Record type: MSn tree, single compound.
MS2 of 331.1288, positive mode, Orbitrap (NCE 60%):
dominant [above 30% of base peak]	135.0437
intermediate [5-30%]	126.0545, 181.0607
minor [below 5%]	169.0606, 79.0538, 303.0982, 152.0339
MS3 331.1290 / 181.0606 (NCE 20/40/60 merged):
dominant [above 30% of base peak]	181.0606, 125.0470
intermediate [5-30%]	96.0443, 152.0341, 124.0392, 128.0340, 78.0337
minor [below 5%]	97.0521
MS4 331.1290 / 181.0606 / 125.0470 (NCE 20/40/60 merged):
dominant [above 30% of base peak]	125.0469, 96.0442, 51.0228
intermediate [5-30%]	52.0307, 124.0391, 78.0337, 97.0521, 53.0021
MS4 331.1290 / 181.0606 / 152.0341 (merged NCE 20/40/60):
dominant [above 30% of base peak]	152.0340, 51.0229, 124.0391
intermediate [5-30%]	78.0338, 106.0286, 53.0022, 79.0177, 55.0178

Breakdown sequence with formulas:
C17H19N2O5+, minus C9H10O2 gives C8H9N2O3+, minus C2H2NO gives C6H7NO2+
C17H19N2O5+, minus C9H10O2 gives C8H9N2O3+, minus CH3N gives C7H6NO3+
ADDUCT	[M+H]+
FORMULA	C17H18N2O5
SMILES	CCOc1cn(C)c(C(=O)NCc2ccc3c(c2)OCO3)cc1=O
